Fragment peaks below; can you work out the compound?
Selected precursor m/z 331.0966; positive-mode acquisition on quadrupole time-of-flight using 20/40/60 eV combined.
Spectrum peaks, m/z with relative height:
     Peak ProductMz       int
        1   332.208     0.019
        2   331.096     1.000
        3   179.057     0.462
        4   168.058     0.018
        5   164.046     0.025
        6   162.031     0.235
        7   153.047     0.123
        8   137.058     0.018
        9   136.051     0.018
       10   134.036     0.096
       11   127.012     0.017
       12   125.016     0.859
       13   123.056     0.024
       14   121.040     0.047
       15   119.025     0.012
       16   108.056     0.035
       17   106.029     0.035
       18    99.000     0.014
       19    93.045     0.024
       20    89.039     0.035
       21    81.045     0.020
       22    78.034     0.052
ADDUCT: [M+H]+
PRECURSOR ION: C16H16ClN4O2+
FRAGMENTS: 162.031 C7H4N3O2+, 153.047 C9H10Cl+, 125.016 C7H6Cl+
FORMULA: C16H15ClN4O2
SMILES: CCC(NC(=O)c1ccc2n[nH]c(=O)n2c1)c1cccc(Cl)c1
